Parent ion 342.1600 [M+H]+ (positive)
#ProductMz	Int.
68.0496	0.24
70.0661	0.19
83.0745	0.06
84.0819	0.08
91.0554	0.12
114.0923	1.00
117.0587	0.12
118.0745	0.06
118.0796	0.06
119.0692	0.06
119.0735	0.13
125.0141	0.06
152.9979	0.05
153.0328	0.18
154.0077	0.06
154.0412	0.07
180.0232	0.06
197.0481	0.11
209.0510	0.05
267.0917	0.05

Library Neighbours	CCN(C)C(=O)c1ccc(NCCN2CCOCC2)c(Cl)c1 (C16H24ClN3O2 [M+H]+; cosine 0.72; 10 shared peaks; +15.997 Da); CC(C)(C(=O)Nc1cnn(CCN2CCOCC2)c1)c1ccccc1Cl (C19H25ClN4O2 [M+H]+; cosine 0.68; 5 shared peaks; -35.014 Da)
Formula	C16H24ClN3O3
Fragments	197.0481 C9H10ClN2O+; 154.0412 C8H9ClN+; 119.0735 C8H9N+; 117.0587 C8H7N+; 114.0923 C6H12NO+; 84.0819 C5H10N+; 70.0661 C4H8N+; 68.0496 C4H6N+
Smiles	CC(CO)NC(=O)c1ccc(NCCN2CCOCC2)c(Cl)c1
Instrument	Bruker timsTOF Pro 2
Collision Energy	60 eV
Ccs	187.4
